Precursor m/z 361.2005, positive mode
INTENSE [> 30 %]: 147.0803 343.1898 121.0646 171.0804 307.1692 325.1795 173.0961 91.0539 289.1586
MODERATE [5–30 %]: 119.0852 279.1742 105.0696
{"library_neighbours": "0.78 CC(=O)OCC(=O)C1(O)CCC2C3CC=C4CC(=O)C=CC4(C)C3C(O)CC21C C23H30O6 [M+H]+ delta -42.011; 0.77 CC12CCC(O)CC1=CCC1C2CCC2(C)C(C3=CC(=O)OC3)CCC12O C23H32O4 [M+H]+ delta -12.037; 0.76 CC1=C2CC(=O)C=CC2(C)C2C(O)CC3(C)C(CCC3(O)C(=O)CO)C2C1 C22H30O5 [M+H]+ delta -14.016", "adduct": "[M+H]+", "candidate_formulas": "C11H26F2N6O5 (-0.1 ppm), C21H28O5 (-1.3 ppm), C13H30ClFN4O4 (-2.0 ppm), C14H25FN6O4 (+3.0 ppm), C16H31F3O3S (-3.8 ppm); 25 CHNOPSFCl formulas within 5 ppm", "formula": "C21H28O5", "fragments": "343.1898 C21H27O4+, 147.0803 C10H11O+, 121.0646 C8H9O+", "rdbe": "8", "class": "Lipids and lipid-like molecules > Steroids and steroid derivatives > Hydroxysteroids", "groups": "ketone, alcohol, steroid-type tetracycle", "smiles": "CC12C=CC(=O)C=C1CCC1C2C(O)CC2(C)C1CCC2(O)C(=O)CO", "name": "prednisolone", "instrument": "Orbitrap ID-X", "collision_energy": "stepped or merged NCE 15/20/60"}
